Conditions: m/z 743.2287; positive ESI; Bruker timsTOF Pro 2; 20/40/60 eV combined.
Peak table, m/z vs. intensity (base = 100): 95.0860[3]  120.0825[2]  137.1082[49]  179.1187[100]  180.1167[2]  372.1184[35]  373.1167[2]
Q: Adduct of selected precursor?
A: [2M+H]+
Q: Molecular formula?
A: C16H19F2N3O3S
Q: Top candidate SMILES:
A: Cc1nc(C2(NS(=O)(=O)c3c(F)cccc3F)CCCCCC2)no1
